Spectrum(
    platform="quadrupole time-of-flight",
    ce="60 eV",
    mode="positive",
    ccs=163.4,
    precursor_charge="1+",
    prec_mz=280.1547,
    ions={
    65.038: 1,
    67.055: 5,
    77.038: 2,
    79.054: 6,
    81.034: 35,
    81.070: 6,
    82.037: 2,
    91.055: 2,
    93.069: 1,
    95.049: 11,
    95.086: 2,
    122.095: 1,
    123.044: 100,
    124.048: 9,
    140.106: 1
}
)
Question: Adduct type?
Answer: [M+H]+
Question: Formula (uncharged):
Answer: C15H21NO4
Question: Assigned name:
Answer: 3-[1-(2,5-dimethylfuran-3-carbonyl)piperidin-2-yl]propanoic acid
Question: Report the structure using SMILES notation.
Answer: Cc1cc(C(=O)N2CCCCC2CCC(=O)O)c(C)o1
